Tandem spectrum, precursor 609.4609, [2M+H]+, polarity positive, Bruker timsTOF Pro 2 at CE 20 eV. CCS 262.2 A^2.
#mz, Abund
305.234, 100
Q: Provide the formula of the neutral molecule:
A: C17H28N4O
